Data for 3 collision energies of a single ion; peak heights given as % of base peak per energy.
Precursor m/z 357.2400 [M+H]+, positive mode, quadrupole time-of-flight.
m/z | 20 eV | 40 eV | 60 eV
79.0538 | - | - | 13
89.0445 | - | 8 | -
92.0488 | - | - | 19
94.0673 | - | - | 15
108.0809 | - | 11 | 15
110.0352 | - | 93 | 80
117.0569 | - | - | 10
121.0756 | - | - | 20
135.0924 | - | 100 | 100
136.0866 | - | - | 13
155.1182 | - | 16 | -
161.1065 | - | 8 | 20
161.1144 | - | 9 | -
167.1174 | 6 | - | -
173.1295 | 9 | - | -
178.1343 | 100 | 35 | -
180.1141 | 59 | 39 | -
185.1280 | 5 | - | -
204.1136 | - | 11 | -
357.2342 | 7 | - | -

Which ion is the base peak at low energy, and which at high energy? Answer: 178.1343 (C10H16N3+) and 135.0924 (C8H11N2+), respectively.
FRAGMENTS: 204.1136 C11H14N3O+; 180.1141 C9H14N3O+; 178.1343 C10H16N3+; 161.1065 C10H13N2+; 136.0866 C7H10N3+; 135.0924 C8H11N2+; 121.0756 C7H9N2+; 110.0352 C4H4N3O+
FORMULA: C19H28N6O
SMILES: Cc1ccnc(N2CCN(C(=O)Nc3ccn(CC(C)(C)C)n3)CC2)c1
